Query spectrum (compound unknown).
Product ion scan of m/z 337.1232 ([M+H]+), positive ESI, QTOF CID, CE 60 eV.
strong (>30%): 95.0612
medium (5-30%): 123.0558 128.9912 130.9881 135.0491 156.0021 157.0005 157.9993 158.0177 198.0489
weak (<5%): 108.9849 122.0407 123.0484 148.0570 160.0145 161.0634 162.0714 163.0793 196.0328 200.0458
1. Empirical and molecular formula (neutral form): C16H18ClFN4O
2. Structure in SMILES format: Cc1cc(CC(=O)NC2CCN(c3ccc(Cl)c(F)c3)C2)n[nH]1
